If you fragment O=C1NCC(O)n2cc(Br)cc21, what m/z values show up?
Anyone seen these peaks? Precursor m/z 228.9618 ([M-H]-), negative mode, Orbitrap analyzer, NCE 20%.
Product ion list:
[78.9184, 5]
[84.0085, 7]
[143.9447, 25]
[198.9503, 6]
[200.9659, 16]
[210.9502, 15]
[228.9608, 100]
